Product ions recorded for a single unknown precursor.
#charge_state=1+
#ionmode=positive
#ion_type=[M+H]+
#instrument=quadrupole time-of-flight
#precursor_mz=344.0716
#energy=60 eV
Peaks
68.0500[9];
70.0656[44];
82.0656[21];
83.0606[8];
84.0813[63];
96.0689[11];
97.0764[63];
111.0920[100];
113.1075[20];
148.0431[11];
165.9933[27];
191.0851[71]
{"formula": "C11H16F3N3O2S2", "rdbe": "4", "groups": "tertiary amine; sulfonamide; piperazine; thiazole; trifluoromethyl", "smiles": "CC1CN(Cc2nc(C(F)(F)F)cs2)CCN1S(C)(=O)=O"}
